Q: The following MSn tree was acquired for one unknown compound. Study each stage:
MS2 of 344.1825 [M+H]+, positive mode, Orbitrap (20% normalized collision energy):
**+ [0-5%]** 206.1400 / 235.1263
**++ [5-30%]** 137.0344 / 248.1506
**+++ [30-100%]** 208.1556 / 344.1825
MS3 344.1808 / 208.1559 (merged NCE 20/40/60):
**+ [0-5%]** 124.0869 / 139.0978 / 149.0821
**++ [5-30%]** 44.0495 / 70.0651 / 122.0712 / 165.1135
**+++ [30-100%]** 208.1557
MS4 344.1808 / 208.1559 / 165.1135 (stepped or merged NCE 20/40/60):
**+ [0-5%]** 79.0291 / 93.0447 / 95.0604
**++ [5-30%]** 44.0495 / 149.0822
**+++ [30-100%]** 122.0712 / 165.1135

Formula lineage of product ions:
C16H22N7O2+, minus C6H4N2O2 gives C10H18N5+, minus C2H5N gives C8H13N4+
{"formula": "C16H21N7O2", "smiles": "CN(C)c1ccc(N2CCN(C(=O)COc3ncccn3)CC2)nn1"}
